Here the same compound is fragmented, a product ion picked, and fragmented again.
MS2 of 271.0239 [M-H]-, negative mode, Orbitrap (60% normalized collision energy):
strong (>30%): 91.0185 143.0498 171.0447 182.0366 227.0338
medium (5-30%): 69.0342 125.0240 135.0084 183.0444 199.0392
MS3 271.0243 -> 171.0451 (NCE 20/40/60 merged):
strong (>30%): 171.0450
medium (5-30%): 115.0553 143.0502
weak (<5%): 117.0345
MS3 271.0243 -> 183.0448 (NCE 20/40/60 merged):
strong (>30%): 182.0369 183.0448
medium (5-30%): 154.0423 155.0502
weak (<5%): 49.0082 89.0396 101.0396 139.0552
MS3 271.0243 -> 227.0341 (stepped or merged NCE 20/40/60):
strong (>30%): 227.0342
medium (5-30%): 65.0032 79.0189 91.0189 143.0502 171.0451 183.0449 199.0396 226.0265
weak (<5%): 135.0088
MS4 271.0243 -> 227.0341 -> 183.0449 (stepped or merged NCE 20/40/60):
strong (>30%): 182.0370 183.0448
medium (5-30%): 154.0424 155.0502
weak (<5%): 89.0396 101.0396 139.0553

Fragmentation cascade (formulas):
C14H7O6- -(C2O4)-> C12H7O2-
C14H7O6- -(CO2)-> C13H7O4- -(CO2)-> C12H7O2-
{"formula": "C14H8O6", "class": "Organoheterocyclic compounds > Benzopyrans > 1-benzopyrans", "name": "2,8-dihydroxy-9-oxo-9h-xanthene-6-carboxylic acid", "smiles": "O=C(O)c1cc(O)c2c(=O)c3cc(O)ccc3oc2c1"}
